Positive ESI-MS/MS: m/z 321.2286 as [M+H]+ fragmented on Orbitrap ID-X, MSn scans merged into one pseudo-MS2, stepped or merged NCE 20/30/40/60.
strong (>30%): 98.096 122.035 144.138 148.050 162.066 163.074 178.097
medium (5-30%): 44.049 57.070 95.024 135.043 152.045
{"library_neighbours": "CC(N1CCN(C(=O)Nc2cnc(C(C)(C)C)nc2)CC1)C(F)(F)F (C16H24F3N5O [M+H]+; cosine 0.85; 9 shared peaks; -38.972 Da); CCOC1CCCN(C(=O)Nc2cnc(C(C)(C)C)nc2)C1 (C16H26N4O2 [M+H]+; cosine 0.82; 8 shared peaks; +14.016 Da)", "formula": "C17H28N4O2", "fragments": "178.097 C9H12N3O+, 163.074 C8H9N3O+, 162.066 C8H8N3O+, 148.050 C7H6N3O+, 144.138 C8H18NO+, 135.043 C6H5N3O+, 122.035 C5H4N3O+, 98.096 C6H12N+", "diagnostic_ions": "57.070 = butyl cation", "smiles": "CCOCC1CCCN(C(=O)Nc2cnc(C(C)(C)C)nc2)C1", "name": "N-(2-tert-butylpyrimidin-5-yl)-3-(ethoxymethyl)piperidine-1-carboxamide"}
